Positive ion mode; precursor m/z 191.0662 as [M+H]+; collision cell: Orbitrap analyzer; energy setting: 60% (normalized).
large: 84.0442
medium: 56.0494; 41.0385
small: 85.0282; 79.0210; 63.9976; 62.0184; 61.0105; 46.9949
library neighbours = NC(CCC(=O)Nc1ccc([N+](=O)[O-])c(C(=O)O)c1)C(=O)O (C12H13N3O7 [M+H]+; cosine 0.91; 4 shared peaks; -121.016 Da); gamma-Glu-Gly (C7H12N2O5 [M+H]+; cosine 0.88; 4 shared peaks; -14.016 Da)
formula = C6H10N2O5
fragments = 84.0442 C4H6NO+; 56.0494 C3H6N+; 41.0385 C3H5+
name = Carglumic acid
smiles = O=C(N)NC(CCC(=O)O)C(=O)O
